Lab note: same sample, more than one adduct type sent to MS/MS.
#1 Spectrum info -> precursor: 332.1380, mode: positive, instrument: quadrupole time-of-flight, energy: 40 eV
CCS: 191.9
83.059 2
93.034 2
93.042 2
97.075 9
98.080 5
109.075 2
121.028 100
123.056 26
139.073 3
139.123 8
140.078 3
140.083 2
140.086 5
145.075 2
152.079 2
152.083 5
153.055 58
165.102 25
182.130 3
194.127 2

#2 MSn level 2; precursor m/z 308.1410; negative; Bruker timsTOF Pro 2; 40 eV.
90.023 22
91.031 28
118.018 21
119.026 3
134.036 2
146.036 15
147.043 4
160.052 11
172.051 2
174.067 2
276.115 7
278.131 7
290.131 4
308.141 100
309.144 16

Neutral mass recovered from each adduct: 309.1488 from 332.1380 as [M+Na]+; 309.1483 from 308.1410 as [M-H]-.
Empirical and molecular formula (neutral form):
C18H19N3O2
Major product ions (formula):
from the [M-H]- precursor, 160.052 C8H6N3O-, 146.036 C7H4N3O-, 118.018 C6H2N2O-, 91.031 C5H3N2-, 90.023 C5H2N2-
Assigned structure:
N#Cc1cc(C(=O)N2CCC(c3ccccc3)C(CO)C2)c[nH]1
